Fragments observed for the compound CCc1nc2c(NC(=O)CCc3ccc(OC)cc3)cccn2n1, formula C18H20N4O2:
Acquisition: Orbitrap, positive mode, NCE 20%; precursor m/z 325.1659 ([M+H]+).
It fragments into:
121.0647:116[C8H9O+] 145.0646:100[C10H9O+] 163.0977:224[C8H11N4+] 307.1554:319[C18H19N4O+] 325.1658:999[C18H21N4O2+]
